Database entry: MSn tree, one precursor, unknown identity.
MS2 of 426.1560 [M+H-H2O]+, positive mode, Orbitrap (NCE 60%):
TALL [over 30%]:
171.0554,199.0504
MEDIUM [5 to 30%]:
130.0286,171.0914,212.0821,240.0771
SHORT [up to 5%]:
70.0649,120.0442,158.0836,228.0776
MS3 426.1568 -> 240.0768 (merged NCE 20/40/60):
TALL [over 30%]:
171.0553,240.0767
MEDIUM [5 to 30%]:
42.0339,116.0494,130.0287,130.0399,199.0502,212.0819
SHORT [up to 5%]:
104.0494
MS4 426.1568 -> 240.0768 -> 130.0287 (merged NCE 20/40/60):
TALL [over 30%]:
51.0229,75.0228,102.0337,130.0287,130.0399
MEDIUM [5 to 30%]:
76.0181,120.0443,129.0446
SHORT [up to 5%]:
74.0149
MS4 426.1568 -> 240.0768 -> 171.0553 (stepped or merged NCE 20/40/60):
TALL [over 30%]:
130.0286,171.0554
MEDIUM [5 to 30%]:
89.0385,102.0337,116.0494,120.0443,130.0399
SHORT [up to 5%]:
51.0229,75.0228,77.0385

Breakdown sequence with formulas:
C24H20N5O3+ -(C11H10N2O)-> C13H10N3O2+ -(C5H6N2O)-> C8H4NO+
C24H20N5O3+ -(C11H10N2O)-> C13H10N3O2+ -(C3H3NO)-> C10H7N2O+
Suggest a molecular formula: C24H21N5O4
Likely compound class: Diazanaphthalenes / Benzodiazines
npclassifier: Alkaloids / Anthranilic acid alkaloids / Quinazoline alkaloids
SMILES: CC1NC2N(C1=O)c1ccccc1C21CC2C(=O)N(C)C(O1)c1nc3ccccc3c(=O)n12
Best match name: Cottoquinazoline F
